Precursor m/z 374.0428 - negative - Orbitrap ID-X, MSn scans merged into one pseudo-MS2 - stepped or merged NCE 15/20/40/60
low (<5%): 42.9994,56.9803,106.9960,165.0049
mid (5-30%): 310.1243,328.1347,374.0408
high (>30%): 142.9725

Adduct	[M-H]-
Formula	C19H15ClFNO2S
Precursor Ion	C19H14ClFNO2S-
Fragments	142.9725 C6H4ClS-
Groups	carboxylic acid; benzene ring; indole; aryl fluoride; aryl chloride
Smiles	O=C(O)CC1CCn2c1c(Sc1ccc(Cl)cc1)c1ccc(F)cc12
